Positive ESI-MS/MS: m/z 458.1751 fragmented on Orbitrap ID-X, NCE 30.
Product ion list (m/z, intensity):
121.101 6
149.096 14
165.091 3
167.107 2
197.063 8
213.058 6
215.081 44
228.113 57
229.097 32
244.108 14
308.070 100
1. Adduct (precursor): [M+H]+
2. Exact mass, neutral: 457.1671
3. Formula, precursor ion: C23H28N3O5S+
4. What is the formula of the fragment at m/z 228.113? C13H14N3O+
5. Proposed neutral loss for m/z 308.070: C10H14O
6. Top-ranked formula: C23H27N3O5S
7. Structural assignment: COc1ccc(-c2ccc(=O)n(CCNS(=O)(=O)c3cc(C)c(OC)c(C)c3C)n2)cc1
